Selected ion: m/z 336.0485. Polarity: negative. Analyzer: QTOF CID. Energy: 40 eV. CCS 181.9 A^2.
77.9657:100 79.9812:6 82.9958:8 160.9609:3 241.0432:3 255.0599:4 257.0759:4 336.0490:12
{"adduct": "[M-H]-", "candidate_formulas": "C14H15N3O3S2 (+0.9 ppm), C19H9F2NO3 (+2.2 ppm), C13H11F4NO5 (-4.6 ppm), C22H8FNO2 (+5.5 ppm), C9H19Cl2FN3O3P (+9.7 ppm); 96 CHNOPSFCl formulas within 10 ppm", "formula": "C14H15N3O3S2", "precursor_ion": "C14H14N3O3S2-", "smiles": "CN1CCN(C(=O)c2csc(S(N)(=O)=O)c2)c2ccccc21", "name": "4-(4-methyl-1,2,3,4-tetrahydroquinoxaline-1-carbonyl)thiophene-2-sulfonamide"}
